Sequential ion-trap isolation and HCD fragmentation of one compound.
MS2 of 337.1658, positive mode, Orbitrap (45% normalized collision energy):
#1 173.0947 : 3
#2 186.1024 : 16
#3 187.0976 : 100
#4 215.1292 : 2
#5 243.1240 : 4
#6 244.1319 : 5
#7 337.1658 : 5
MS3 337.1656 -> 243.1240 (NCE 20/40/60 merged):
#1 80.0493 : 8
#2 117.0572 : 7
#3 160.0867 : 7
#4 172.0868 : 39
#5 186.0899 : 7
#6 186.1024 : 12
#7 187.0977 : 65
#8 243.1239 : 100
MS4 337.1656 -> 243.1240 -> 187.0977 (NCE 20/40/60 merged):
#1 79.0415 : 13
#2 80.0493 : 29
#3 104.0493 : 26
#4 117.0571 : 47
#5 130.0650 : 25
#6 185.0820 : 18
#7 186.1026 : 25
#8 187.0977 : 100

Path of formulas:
C19H21N4O2+ -(C6H6O)-> C13H15N4O+ -(C3H4O)-> C10H11N4+
{"adduct": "[M+H]+", "formula": "C19H20N4O2", "smiles": "CC(Oc1ccccc1)C(=O)NCc1cc(-c2ccncc2)nn1C"}
